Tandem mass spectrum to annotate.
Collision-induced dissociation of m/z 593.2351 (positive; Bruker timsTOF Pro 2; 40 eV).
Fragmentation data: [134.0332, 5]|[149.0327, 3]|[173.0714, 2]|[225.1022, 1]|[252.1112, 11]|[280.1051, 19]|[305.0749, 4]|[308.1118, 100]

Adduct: [2M+Na]+
Formula: C14H15N5O2
Smiles: NC(=O)Cn1cc(C(=O)NC2Cc3ccccc3C2)nn1
